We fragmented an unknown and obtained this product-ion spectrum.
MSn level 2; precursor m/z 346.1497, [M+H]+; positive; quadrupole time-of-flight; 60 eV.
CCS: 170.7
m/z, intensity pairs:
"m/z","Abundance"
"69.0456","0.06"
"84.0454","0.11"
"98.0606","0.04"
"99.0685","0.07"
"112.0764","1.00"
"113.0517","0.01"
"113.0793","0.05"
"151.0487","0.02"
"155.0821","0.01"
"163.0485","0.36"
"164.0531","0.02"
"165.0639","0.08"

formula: C14H18F3N5O2
rdbe: 7
groups: tertiary amine; morpholine; imidazole; trifluoromethyl
smiles: Cc1noc(C2C(C)OCCN2Cc2nccn2CC(F)(F)F)n1
